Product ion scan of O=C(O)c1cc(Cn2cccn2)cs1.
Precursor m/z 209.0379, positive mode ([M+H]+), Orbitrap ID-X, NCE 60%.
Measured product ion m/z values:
data = [(44.9792,0.228),(53.0384,0.414),(68.9791,0.102),(70.9947,0.045),(77.0019,0.041),(80.0168,0.021),(85.0103,0.037),(94.9947,0.114),(97.0104,1.000),(98.0274,0.032),(113.0053,0.033),(122.9897,0.176),(141.0002,0.836)]
